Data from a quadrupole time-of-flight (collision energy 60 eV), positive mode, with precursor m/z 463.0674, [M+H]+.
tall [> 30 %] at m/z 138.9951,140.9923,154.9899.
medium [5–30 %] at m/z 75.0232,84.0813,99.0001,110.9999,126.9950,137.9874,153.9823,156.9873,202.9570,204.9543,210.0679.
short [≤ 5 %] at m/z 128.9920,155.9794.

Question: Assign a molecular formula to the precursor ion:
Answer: C20H20ClN4O3S2+
Question: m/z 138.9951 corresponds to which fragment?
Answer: C7H4ClO+
Question: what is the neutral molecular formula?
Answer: C20H19ClN4O3S2
Question: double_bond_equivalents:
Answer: 13
Question: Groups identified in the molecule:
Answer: amide; sulfonamide; benzene ring; pyridine; piperidine; thiazole; aryl chloride
Question: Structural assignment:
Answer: c1cccnc1-c1csc(NC(=O)c2cc(S(=O)(=O)N3CCCCC3)ccc2Cl)n1
